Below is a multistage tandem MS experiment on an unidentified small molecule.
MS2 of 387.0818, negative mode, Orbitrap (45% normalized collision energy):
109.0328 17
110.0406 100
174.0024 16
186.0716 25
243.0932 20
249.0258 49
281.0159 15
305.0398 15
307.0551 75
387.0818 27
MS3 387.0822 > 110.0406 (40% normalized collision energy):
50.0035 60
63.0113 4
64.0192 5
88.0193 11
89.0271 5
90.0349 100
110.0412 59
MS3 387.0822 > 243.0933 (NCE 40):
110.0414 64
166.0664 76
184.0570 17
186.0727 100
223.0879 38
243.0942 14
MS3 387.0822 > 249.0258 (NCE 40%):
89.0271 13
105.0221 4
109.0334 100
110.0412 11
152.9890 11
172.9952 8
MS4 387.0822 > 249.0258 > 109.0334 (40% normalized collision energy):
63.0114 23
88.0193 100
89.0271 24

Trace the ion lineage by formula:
C19H16FN2O4S- -(C13H11NO4S)-> C6H5FN-
{"adduct": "[M-H]-", "formula": "C19H17FN2O4S", "smiles": "CN(Cc1ccco1)C(=O)c1cccc(S(=O)(=O)Nc2ccccc2F)c1"}
